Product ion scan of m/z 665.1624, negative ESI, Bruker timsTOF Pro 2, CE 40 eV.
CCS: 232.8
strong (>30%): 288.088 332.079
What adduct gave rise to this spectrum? [2M-H]-
exact_mass_neutral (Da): 333.0846
Molecular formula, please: C14H17F2NO4S
